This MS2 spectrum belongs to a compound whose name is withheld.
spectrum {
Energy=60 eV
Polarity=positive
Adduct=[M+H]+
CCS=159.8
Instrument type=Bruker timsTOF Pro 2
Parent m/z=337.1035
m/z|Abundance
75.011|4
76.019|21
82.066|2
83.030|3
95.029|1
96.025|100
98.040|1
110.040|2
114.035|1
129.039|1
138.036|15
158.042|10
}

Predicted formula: C13H18F2N2O4S. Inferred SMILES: COC1CCCN(S(=O)(=O)c2cccnc2OCC(F)F)C1.
